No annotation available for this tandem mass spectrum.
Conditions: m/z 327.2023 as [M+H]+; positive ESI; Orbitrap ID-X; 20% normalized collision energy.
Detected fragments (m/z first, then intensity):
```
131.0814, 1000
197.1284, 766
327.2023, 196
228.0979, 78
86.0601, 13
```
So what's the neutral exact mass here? 326.1954
Formula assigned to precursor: C15H27N4O4+
Base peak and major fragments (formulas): 228.0979 C9H14N3O4+; 197.1284 C10H17N2O2+; 131.0814 C5H11N2O2+
Fragment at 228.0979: C9H14N3O4+
Anyone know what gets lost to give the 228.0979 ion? C6H13N
So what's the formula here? C15H26N4O4
double_bond_equivalents: 5
List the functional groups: amide; urea; morpholine
Elucidated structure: C1CN(C(=O)NCCC(=O)N2CCCCCC2)CC(C(N)=O)O1
